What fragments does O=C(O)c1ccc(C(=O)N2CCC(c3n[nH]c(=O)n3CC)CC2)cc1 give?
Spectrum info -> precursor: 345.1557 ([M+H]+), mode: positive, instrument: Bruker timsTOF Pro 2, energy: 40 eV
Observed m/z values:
121.0289 21
149.0238 100
